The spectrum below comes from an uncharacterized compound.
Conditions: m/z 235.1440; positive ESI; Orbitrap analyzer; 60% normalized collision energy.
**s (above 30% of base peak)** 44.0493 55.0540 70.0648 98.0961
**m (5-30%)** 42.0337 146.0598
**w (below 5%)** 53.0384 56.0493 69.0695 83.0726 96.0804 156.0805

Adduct [M+H]+ -> M = 235.1440 - 1.0073 = 234.1367 Da
Formula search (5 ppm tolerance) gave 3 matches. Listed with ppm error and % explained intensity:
C13H18N2O2 -0.4 ppm, 99%
C8H19ClN6 +3.2 ppm, 95%
C6H18N8S -3.4 ppm, 95%
In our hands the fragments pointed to C13H18N2O2: -0.4 ppm, RDBE 6.
The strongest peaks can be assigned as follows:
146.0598 C9H8NO+, loss of C4H11NO
98.0961 C6H12N+, loss of C7H7NO2
96.0804 C6H10N+, loss of C7H9NO2
70.0648 C4H8N+, loss of C9H11NO2
55.0540 C4H7+, loss of C9H12N2O2
44.0493 C2H6N+, loss of C11H13NO2
42.0337 C2H4N+, loss of C11H15NO2
Structural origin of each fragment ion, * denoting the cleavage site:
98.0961 *C1CCN(C)CC1
96.0804 *C1CCN(C)CC1
This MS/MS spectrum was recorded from CN1CCC(Nc2ccccc2C(=O)O)CC1, which has the formula C13H18N2O2.
Caveat: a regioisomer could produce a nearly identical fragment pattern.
